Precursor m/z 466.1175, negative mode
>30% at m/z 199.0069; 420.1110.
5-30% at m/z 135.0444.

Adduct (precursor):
[M+HCOO]-
Formula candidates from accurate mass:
C20H23NO7S (-0.5 ppm), C11H28N5O6PS2 (-6.1 ppm), C11H19F4N7O4S (+8.9 ppm), C15H23N3O9S (+9.0 ppm); 196 CHNOPSFCl formulas within 10 ppm
Which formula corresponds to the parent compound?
C20H23NO7S
Proposed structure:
c1cc2c(cc1S(=O)(=O)CCC(=O)NCc1ccc(OC)c(OC)c1)OCCO2
Instrument:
Bruker timsTOF Pro 2
Collision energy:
20/40/60 eV combined
Collision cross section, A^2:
202.6
